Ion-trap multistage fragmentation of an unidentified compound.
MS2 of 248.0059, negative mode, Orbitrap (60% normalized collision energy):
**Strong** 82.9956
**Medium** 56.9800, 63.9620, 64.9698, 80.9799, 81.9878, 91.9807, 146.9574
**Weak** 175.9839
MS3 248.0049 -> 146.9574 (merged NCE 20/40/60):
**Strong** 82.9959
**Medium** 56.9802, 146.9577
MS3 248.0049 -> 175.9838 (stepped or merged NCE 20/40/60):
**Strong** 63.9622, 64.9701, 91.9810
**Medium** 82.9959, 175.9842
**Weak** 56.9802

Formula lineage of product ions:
C8H10NO4S2- -(C4H7NO2)-> C4H3O2S2-
C8H10NO4S2- -(C3H4O2)-> C5H6NO2S2-
- Adduct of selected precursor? [M-H]-
- Which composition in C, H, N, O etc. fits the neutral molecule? C8H11NO4S2
- SMILES: O=S(=O)(c1csc(C(=O)O)c1)N(C)CC
